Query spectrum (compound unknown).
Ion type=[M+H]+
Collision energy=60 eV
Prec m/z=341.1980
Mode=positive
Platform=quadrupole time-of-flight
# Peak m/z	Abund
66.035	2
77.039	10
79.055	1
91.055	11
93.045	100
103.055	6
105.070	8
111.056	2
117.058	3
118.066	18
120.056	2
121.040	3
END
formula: C19H24N4O2
smiles: Cc1cnc(C(=O)NCc2ccccc2CN2CCCC2CO)cn1
